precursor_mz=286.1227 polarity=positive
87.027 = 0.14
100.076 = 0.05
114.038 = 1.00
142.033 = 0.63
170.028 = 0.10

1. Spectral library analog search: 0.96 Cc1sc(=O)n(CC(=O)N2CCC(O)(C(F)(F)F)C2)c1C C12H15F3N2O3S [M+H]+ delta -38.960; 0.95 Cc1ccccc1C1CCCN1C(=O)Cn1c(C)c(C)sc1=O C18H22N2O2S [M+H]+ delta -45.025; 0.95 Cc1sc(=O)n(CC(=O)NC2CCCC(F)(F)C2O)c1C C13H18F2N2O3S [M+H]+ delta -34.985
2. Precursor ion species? [M+H]+
3. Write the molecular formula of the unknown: C12H19N3O3S
4. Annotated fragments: 170.028 C7H8NO2S+, 142.033 C6H8NOS+, 114.038 C5H8NS+
5. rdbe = 5
6. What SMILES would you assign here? Cc1sc(=O)n(CC(=O)NCCC(=O)N(C)C)c1C
7. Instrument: Bruker timsTOF Pro 2
8. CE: 40 eV
9. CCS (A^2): 164.1
